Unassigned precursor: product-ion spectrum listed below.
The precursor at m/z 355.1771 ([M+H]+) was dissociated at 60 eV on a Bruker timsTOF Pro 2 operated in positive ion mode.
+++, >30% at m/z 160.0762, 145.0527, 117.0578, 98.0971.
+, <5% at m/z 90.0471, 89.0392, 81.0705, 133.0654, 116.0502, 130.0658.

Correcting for [M+H]+, the parent compound comes out at 355.1771 - 1.0073 = 354.1698 Da.
53 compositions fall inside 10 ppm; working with C19H22N4O3 (+1.8 ppm; RDBE 11).
Diagnostic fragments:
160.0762 C10H10NO+, loss of C9H13N3O2
117.0578 C8H7N+, loss of C11H16N3O3
98.0971 C6H12N+, loss of C13H11N3O3
Fragment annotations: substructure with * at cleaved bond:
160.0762 *Cc1c[nH]c2ccc(OC)cc12
117.0578 *c1ccc2[nH]cc(*)c2c1
98.0971 *C1CCCCCN1*
Match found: C19H22N4O3 / COc1ccc2[nH]cc(CC(=O)N3CCCCCC3c3ncon3)c2c1
